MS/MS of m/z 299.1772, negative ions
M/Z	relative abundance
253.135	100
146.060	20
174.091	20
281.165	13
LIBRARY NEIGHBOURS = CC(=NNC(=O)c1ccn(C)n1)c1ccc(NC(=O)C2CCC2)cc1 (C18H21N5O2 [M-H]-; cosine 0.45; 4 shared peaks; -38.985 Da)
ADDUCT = [M-H]-
FORMULA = C18H24N2O2
PRECURSOR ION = C18H23N2O2-
NEUTRAL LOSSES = H2O (water) to 281.165
NAME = N-(3-carbamoylcyclohexyl)-4-cyclobutylbenzamide
SMILES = C1(C(N)=O)CCCC(NC(=O)c2ccc(C3CCC3)cc2)C1
INSTRUMENT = Bruker timsTOF Pro 2
COLLISION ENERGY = 40 eV
CCS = 183.4
